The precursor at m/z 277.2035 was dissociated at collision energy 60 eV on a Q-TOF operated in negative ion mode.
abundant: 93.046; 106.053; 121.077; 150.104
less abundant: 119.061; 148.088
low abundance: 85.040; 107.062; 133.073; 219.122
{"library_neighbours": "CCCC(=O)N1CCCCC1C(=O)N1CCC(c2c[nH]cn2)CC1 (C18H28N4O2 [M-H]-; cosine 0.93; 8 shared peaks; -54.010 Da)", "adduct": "[M-H]-", "formula": "C15H26N4O", "smiles": "CC(C)C(C(=O)N1CCC(c2c[nH]cn2)CC1)N(C)C"}
